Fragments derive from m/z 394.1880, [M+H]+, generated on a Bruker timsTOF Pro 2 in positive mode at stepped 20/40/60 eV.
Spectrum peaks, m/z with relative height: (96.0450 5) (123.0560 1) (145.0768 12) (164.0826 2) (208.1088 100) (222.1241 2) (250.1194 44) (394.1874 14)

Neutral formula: C21H23N5O3. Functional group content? amide, benzene ring, pyridine, morpholine, pyrimidine. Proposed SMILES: Cc1nc(N2CCOCC2)[nH]c(=O)c1CCC(=O)Nc1cnc2ccccc2c1. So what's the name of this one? 3-[4-methyl-2-(morpholin-4-yl)-6-oxo-1,6-dihydropyrimidin-5-yl]-N-(quinolin-3-yl)propanamide.
